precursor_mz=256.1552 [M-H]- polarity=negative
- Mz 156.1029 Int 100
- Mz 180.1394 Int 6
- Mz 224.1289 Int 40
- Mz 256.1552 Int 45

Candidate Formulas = C13H23NO4 (-0.9 ppm), C14H19N5 (-6.1 ppm), C11H22F3NO2 (+8.6 ppm), C9H19N7O2 (+9.5 ppm); 5 CHNOPSFCl formulas within 10 ppm
Formula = C13H23NO4
Groups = carboxylic acid; amide; methoxy; piperidine
Smiles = COC(C)CC(=O)N1CCCC(CCC(=O)O)C1
Instrument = Bruker timsTOF Pro 2
Collision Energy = stepped 20/40/60 eV
Ccs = 172.3
